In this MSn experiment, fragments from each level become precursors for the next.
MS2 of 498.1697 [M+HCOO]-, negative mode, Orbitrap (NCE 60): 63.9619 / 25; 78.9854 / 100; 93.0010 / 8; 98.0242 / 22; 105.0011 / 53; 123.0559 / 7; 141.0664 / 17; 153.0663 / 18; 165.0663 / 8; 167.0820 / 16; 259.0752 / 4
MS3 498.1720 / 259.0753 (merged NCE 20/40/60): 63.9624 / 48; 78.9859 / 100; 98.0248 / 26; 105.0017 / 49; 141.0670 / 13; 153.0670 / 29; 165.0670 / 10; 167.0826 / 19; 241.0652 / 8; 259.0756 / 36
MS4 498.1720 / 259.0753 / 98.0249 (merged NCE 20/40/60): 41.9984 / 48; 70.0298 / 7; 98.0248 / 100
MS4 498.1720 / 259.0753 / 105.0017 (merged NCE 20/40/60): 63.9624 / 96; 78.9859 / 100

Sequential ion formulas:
C25H28N3O6S-, minus C15H13NO2 gives C10H15N2O4S-, minus C6H11NO2S gives C4H4NO2-
C25H28N3O6S-, minus C15H13NO2 gives C10H15N2O4S-, minus C7H10N2O2 gives C3H5O2S-
1. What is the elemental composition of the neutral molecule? C24H27N3O4S
2. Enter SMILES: O=C(NCCN1CCS(=O)(=O)CC1)C1CC(=O)N(c2ccc3c(c2)Cc2ccccc2-3)C1
